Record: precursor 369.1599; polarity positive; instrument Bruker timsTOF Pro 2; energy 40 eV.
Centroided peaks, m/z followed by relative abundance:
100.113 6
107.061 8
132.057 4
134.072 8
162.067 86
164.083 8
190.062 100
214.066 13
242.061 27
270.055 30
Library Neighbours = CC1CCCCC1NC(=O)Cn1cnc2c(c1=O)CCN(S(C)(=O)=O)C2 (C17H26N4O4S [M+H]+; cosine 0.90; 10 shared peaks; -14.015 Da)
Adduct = [M+H]+
Formula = C16H24N4O4S
Precursor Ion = C16H25N4O4S+
Smiles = C=C(C)CN(CC)C(=O)Cn1cnc2c(c1=O)CCN(S(C)(=O)=O)C2
